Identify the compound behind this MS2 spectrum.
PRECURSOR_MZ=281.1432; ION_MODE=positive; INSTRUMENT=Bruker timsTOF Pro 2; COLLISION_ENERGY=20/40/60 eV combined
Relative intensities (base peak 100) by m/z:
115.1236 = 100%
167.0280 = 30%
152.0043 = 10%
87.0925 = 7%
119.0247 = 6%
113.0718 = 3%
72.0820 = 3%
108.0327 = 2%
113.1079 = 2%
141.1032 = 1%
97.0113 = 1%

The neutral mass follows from [M+H]+ as 281.1432 - 1.0073 = 280.1359 Da.
Mass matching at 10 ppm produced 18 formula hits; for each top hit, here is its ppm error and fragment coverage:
C13H20N4OS +0.5 ppm, 98%
C12H22ClFN2O2 +1.9 ppm, 93%
C11H22FN2O3P +2.6 ppm, 93%
C15H21ClN2O +6.0 ppm, 73%
Scoring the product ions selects C13H20N4OS (mass error +0.5 ppm, RDBE 6).
Working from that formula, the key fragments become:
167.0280 C7H7N2OS+, loss of C6H14N2
152.0043 C6H4N2OS+, loss of C7H17N2
119.0247 C6H3N2O+, loss of C7H18N2S
115.1236 C6H15N2+, loss of C7H6N2OS
113.0718 C5H9N2O+, loss of C8H12N2S
87.0925 C4H11N2+, loss of C9H10N2OS
Cleavage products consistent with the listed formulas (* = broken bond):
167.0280 *C(=O)Nc1ccnc(SC)c1
152.0043 *Sc1cc(NC(*)=O)ccn1
119.0247 *C(=O)Nc1ccnc(*)c1
115.1236 *N1CCCN(C)CC1
These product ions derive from CSc1cc(NC(=O)N2CCCN(C)CC2)ccn1, molecular formula C13H20N4OS.
